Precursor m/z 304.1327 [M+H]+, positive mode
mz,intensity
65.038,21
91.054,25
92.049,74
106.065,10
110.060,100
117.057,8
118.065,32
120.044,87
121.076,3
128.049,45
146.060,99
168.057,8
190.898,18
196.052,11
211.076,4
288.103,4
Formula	C20H17NO2
Smiles	COc1ccc2ccccc2c1C=Nc1cccc(C(C)=O)c1
Instrument	Orbitrap ID-X
Collision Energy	60% (normalized)
